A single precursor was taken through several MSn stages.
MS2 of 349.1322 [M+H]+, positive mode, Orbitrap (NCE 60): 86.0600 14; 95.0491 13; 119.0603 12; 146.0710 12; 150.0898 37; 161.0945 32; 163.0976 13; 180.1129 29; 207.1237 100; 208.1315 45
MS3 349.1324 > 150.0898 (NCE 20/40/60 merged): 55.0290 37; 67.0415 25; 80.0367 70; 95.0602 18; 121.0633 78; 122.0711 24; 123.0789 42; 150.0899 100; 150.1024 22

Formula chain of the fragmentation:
C16H21N4O3S+ -(C9H11O3S)-> C7H10N4+
FORMULA	C16H20N4O3S
SMILES	c1ccccc1S(=O)(=O)NCc1nc(C)cc(N2CCOCC2)n1
